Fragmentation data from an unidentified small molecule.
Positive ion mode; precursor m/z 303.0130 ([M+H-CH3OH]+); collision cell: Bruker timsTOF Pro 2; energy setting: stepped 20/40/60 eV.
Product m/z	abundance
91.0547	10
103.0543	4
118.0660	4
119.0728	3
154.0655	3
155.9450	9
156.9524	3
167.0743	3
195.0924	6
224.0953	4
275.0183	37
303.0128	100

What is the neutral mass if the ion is [M+H-CH3OH]+? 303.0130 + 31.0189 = 334.0319 Da.
The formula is C15H15BrN2O2 (+0.7 ppm, RDBE 9).
Top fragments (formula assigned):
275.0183 C13H12BrN2+, loss of carbon monoxide (CO)
224.0953 C14H12N2O+, loss of a bromine radical (Br)
195.0924 C13H11N2+, loss of CHBrO
155.9450 C5H3BrN+, loss of C9H9NO
91.0547 C7H7+, loss of C7H5BrN2O; benzyl/tropylium
Structural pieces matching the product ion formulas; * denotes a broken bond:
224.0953 *c1ccc(N(C)C(=O)C(*)c2ccccc2)nc1
155.9450 *c1ccc(Br)cn1
91.0547 *C(*)c1ccccc1
Note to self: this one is CN(C(=O)C(OC)c1ccccc1)c1ccc(Br)cn1, C15H15BrN2O2.
